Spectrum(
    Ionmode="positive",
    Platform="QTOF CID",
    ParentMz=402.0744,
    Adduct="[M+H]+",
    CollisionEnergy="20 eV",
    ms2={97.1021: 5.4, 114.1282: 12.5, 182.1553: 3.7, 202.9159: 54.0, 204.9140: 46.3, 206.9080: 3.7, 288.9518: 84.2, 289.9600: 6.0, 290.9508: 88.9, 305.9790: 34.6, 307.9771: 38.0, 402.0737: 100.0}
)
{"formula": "C17H24BrNO3S", "groups": "amide, sulfone, benzene ring, aryl bromide", "smiles": "CC1CCCC(NC(=O)C(C)CS(=O)(=O)c2ccc(Br)cc2)C1"}
